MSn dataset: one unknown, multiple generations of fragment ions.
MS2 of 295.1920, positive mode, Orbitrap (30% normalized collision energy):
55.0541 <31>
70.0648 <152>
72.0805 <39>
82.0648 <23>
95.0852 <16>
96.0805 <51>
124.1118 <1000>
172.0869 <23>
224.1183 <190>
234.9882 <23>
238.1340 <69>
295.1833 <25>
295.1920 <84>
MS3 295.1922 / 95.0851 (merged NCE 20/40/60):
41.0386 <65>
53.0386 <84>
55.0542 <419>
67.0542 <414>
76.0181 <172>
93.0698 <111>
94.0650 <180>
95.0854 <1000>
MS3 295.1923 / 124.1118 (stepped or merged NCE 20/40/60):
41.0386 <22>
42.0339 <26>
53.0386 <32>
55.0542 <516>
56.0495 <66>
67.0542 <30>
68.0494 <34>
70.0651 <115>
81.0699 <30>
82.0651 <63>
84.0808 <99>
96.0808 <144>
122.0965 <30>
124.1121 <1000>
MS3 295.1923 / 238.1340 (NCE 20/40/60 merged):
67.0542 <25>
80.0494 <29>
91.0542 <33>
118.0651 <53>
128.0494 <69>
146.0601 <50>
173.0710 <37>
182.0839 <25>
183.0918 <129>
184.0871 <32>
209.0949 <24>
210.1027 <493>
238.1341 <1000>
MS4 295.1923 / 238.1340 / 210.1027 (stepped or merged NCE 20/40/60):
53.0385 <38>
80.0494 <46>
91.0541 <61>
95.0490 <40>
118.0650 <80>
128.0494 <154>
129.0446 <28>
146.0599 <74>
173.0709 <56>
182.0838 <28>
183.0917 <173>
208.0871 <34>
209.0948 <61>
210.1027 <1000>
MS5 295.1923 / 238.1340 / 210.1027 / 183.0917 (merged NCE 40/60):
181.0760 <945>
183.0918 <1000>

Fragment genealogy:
C18H23N4+, minus C11H12N4 gives C7H11+
C18H23N4+, minus C10H9N3 gives C8H14N+
C18H23N4+, minus C3H7N gives C15H16N3+, minus C2H4 gives C13H12N3+, minus CHN gives C12H11N2+
1. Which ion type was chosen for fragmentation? [M+H]+
2. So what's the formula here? C18H22N4
3. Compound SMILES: c1ccc(-c2cnc(NC3CCN(C4CC4)CC3)cn2)cc1
